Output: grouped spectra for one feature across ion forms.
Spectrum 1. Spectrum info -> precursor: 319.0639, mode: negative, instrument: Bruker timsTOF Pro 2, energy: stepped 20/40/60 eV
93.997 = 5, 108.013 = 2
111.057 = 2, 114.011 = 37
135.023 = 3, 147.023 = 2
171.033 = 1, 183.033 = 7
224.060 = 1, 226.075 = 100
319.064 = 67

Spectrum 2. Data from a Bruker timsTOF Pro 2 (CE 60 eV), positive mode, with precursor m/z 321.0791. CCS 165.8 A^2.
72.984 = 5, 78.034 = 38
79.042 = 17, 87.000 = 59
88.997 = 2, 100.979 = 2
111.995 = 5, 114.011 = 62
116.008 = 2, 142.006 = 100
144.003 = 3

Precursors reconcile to 320.0712 from 319.0639 as [M-H]-; 320.0718 from 321.0791 as [M+H]+.
FORMULA	C11H17ClN4O3S
FRAGMENTS	from the [M-H]- precursor, 226.075 C10H13ClN3O-; 183.033 C8H8ClN2O-; 135.023 C3H7N2O2S-; 114.011 C5H5ClN-; 93.997 CH4NO2S-
SMILES	CNS(=O)(=O)N1CCN(C(=O)c2cc(Cl)cn2C)CC1
